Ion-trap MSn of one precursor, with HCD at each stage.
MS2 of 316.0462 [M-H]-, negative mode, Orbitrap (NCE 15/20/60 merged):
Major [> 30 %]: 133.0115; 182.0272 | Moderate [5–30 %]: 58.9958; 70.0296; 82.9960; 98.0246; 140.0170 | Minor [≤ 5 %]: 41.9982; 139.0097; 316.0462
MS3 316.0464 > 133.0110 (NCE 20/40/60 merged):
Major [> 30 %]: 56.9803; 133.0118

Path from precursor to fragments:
C16H14NO2S2- -(C8H9NO2S)-> C8H5S-
Neutral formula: C16H15NO2S2
Deduced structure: CC(O)(CNC(=O)c1ccsc1)c1cc2ccccc2s1
